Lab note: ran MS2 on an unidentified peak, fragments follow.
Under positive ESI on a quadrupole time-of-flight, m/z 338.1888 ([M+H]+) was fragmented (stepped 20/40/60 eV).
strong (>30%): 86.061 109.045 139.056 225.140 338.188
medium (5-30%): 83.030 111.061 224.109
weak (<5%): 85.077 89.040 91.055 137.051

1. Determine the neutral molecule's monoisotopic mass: 337.1802
2. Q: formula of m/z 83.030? C5H4F+
3. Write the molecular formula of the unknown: C17H24FN3O3
4. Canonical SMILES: COc1ccc(F)cc1CN1CCN(C(=O)C2COCCN2)CC1
